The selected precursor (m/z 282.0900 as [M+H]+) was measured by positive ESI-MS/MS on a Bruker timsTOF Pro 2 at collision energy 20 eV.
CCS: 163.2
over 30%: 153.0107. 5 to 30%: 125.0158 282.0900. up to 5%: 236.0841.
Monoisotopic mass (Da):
281.0819
Which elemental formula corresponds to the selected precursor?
C14H17ClNO3+
Assign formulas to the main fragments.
153.0107 C8H6ClO+, 125.0158 C7H6Cl+
m/z 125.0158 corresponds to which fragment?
C7H6Cl+
For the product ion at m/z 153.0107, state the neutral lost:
C6H11NO2
Anything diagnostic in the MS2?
125.0158 = chlorobenzyl
State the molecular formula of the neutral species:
C14H16ClNO3
RDB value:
7
Annotated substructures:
carboxylic acid; amide; benzene ring; aryl chloride
SMILES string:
Clc1cccc(C(=O)NC(CC2CC2)C(=O)O)c1C
Which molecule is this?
2-[(3-chloro-2-methylphenyl)formamido]-3-cyclopropylpropanoic acid
